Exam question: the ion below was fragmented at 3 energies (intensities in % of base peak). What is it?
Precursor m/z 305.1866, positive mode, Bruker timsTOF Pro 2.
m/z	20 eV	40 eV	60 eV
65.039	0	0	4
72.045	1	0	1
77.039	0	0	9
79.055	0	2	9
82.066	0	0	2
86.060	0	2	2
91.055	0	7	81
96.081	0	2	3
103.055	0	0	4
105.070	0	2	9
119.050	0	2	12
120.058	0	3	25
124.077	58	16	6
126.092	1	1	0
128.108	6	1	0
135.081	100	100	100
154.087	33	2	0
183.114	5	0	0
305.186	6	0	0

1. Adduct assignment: [M+H]+
2. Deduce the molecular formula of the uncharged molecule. C17H24N2O3
3. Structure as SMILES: COc1ccc(CNC(=O)N2CCOCC2C2CC2)cc1C
